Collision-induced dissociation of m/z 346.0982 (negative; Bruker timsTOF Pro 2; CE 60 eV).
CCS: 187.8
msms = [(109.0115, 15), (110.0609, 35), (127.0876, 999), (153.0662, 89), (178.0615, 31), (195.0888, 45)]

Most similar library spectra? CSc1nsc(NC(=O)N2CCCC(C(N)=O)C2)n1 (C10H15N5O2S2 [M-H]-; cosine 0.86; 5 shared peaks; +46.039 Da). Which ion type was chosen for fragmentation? [M-H]-. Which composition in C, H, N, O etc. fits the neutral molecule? C15H17N5O3S. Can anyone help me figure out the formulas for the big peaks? 153.0662 C7H9N2O2-; 127.0876 C6H11N2O-; 110.0609 C6H8NO-. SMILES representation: NC(=O)C1CCCN(C(=O)Nc2nnc(C=Cc3ccco3)s2)C1. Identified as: N1-{5-[2-(furan-2-yl)ethenyl]-1,3,4-thiadiazol-2-yl}piperidine-1,3-dicarboxamide.
